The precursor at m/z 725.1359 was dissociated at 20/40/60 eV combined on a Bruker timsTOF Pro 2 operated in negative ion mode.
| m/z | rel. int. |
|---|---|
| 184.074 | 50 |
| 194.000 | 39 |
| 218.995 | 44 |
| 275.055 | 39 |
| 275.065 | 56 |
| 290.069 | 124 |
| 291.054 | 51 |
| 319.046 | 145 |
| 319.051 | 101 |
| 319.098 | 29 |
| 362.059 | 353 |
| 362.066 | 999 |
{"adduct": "[2M-H]-", "formula": "C13H13ClF3N5O2"}
